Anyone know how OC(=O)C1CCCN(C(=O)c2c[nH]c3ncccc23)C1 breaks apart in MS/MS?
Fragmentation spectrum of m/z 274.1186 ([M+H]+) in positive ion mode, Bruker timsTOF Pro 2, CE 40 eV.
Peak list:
m/z  int
274.119  0.08
147.056  1.00
145.040  0.30
128.071  0.14
119.061  0.91
118.053  0.05
117.045  0.05
110.060  0.05
92.050  0.08
84.081  0.13
82.066  0.03
